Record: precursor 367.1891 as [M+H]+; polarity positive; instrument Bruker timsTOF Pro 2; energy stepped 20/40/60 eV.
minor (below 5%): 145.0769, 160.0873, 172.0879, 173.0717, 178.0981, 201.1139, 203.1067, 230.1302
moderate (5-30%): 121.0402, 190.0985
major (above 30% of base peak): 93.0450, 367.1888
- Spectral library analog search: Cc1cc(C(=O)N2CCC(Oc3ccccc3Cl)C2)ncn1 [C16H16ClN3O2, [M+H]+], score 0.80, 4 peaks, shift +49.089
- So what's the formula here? C19H22N6O2
- Elemental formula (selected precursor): C19H23N6O2+
- Annotate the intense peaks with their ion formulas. 190.0985 C10H12N3O+, 121.0402 C6H5N2O+, 93.0450 C5H5N2+
- Putative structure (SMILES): Cc1cnc(C(=O)N2CCC(N(C(=O)c3cnc(C)cn3)C3CC3)C2)cn1
